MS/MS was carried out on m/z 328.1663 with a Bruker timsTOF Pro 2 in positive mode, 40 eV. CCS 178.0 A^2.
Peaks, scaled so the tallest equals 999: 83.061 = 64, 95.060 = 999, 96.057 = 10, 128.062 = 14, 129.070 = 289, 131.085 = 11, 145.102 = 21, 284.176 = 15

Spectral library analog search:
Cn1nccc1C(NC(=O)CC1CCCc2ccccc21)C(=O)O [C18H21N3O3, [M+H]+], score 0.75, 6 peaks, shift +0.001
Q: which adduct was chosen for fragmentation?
[M+H]+
What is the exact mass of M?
327.1583
Which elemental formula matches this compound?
C18H21N3O3
Sum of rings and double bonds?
10
Groups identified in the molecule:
carboxylic acid; amide; benzene ring; pyrazole
Compound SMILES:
Cn1nccc1C(NC(=O)CC1CCc2ccccc2C1)C(=O)O
What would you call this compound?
2-(1-methyl-1H-pyrazol-5-yl)-2-[2-(1,2,3,4-tetrahydronaphthalen-2-yl)acetamido]acetic acid
